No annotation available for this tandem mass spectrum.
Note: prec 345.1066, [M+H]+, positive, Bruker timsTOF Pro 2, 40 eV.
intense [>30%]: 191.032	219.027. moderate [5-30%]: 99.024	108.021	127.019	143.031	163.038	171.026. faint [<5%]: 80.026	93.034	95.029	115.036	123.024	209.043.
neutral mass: 344.0984
precursor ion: C15H16F3N2O4+
fragments: 219.027 C9H6F3O3+, 191.032 C8H6F3O2+, 163.038 C7H6F3O+, 143.031 C7H5F2O+, 108.021 C6H4O2+
formula: C15H15F3N2O4
rdbe: 8
groups: amide, phenol, benzene ring, trifluoromethyl
smiles: CCc1onc(C)c1NC(=O)c1cc(O)cc(OCC(F)(F)F)c1
